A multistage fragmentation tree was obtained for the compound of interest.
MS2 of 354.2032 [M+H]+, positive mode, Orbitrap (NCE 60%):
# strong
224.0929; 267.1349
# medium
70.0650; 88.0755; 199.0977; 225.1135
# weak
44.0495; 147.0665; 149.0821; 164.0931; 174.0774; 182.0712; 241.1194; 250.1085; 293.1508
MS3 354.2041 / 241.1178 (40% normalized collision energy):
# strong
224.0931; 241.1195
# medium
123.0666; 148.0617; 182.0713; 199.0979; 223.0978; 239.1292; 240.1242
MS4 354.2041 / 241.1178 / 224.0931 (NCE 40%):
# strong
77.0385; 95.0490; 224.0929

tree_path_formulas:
C18H24N7O+, minus C6H11NO gives C12H13N6+, minus H3N gives C12H10N5+
Q: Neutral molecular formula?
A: C18H23N7O
Q: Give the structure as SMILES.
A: Cn1ncc2c(Nc3ccccc3)nc(N3CCN(CCO)CC3)nc21
